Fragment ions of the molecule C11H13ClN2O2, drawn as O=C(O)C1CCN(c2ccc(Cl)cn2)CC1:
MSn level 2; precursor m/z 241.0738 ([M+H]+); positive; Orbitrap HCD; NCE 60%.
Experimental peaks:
+++, over 30%:
141.0214
++, 5 to 30%:
55.0542 67.0541 130.0054 131.0603 167.0372 193.0528
+, up to 5%:
93.0572 111.9949 114.0105 128.0136 129.0214 132.0682 139.0058 153.0214 157.0163 169.0761 179.0373 195.0686
